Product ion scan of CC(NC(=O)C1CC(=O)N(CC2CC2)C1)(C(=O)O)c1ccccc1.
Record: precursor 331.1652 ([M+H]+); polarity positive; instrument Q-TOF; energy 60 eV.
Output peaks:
+ 0-5% at m/z 79.054 [C6H7+]; 91.055 [C7H7+]; 100.040 [C4H6NO2+].
++ 5-30% at m/z 77.039 [C6H5+]; 84.045 [C4H6NO+]; 84.081 [C5H10N+]; 112.039 [C5H6NO2+]; 120.081 [C8H10N+]; 121.065 [C8H9O+].
+++ 30-100% at m/z 103.055 [C8H7+].
Collision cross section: 180.9
